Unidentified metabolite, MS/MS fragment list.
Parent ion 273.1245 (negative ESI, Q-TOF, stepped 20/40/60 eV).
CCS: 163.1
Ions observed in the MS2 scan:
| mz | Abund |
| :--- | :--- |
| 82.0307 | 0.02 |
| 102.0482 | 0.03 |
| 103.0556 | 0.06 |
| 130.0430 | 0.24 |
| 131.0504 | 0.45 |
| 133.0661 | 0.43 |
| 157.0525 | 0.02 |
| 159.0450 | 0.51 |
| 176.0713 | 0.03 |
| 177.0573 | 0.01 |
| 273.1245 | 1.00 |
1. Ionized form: [M-H]-
2. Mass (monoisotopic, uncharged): 274.1317
3. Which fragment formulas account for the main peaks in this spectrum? 159.0450 C10H7O2-, 133.0661 C9H9O-, 131.0504 C9H7O-, 130.0430 C9H6O-, 103.0556 C8H7-
4. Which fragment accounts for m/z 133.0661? C9H9O-
5. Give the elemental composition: C15H18N2O3
6. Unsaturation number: 8
7. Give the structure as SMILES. NC(=O)CC1CN(C(=O)C2CCc3cccc(O)c32)C1
8. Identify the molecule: 2-[1-(7-hydroxy-2,3-dihydro-1H-indene-1-carbonyl)azetidin-3-yl]acetamide
